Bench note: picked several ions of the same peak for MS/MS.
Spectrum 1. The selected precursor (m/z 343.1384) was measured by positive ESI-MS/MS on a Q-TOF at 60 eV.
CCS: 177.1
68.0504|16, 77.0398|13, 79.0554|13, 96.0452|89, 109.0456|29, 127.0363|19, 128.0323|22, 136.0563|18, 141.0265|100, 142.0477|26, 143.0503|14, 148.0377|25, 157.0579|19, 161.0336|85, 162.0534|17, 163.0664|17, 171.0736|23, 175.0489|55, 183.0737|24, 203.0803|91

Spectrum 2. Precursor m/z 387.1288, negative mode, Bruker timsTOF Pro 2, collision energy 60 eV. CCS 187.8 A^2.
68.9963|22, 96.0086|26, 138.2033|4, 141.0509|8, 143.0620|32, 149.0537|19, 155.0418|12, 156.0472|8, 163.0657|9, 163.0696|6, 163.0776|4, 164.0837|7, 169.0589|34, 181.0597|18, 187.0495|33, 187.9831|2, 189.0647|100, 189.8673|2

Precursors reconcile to 342.1311 from 343.1384 as [M+H]+; 342.1306 from 387.1288 as [M+HCOO]-.
Empirical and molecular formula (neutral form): C15H17F3N4O2. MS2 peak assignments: from the [M+HCOO]- precursor, 189.0647 C8H8F3N2-; 187.0495 C8H6F3N2-; 155.0418 C7H5F2N2-; 143.0620 C9H7N2-; 68.9963 CF3-. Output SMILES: Cc1cc(CNC(=O)Cn2nc(C(F)(F)F)c3c2CCCC3)on1.
